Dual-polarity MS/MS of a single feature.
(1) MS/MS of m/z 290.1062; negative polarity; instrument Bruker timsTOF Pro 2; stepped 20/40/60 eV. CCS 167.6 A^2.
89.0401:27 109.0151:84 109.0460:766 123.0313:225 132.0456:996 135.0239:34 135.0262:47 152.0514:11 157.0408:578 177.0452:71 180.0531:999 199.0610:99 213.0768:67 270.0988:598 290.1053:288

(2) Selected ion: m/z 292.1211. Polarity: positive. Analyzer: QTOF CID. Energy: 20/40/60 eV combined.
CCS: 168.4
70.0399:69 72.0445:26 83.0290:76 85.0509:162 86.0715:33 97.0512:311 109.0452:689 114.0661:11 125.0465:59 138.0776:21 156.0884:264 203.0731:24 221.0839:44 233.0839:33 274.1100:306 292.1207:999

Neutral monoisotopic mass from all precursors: 291.1135 from 290.1062 as [M-H]-; 291.1138 from 292.1211 as [M+H]+.
{"formula": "C13H14FN5O2", "fragments": "from the [M+H]+ precursor, 274.1100 C13H13FN5O+; 156.0884 C5H10N5O+; 109.0452 C7H6F+; 97.0512 C3H5N4+; 85.0509 C2H5N4+", "smiles": "N(C(=O)Cc1ccccc1F)c1ncn(CC(=O)NC)n1"}
